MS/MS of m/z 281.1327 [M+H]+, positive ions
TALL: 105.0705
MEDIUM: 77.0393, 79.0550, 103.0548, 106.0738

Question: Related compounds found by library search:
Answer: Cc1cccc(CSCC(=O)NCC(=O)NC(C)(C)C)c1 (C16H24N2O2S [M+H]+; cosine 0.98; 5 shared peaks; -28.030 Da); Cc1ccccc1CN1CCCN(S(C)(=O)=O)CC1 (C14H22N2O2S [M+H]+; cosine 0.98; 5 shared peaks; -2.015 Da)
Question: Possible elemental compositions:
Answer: C11H21FN2O3S (-1.0 ppm), C14H20N2O2S (+3.1 ppm), C9H21ClN6S (+6.2 ppm), C16H18F2O2 (-7.4 ppm), C15H21O3P (+9.3 ppm); 24 CHNOPSFCl formulas within 10 ppm
Question: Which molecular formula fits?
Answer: C14H20N2O2S
Question: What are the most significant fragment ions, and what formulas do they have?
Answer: 105.0705 C8H9+, 103.0548 C8H7+, 79.0550 C6H7+, 77.0393 C6H5+
Question: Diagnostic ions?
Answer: 77.0393 = phenyl
Question: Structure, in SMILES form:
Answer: CCNC(=O)NC(=O)C(C)SCc1ccccc1C
Question: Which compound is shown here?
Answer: 3-ethyl-1-(2-{[(2-methylphenyl)methyl]sulfanyl}propanoyl)urea
Question: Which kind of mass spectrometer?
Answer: Bruker timsTOF Pro 2
Question: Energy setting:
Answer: 40 eV
